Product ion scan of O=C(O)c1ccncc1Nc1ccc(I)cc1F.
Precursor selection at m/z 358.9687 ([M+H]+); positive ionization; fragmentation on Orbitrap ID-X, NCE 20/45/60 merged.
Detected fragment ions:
214.054 100 [C12H7FN2O+]; 358.968 71 [C12H9FIN2O2+]; 186.059 41 [C11H7FN2+]; 188.074 37 [C11H9FN2+]; 187.067 12 [C11H8FN2+]; 220.064 8; 232.064 8 [C12H9FN2O2+]; 78.034 6 [C5H4N+]
